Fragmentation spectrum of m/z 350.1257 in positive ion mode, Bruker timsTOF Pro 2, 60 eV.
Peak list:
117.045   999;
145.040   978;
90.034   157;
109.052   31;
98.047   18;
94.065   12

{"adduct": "[M+H]+", "formula": "C18H15N5O3", "smiles": "Cc1nnc(COc2ccc(NC(=O)c3ccc4[nH]cnc4c3)cc2)o1"}
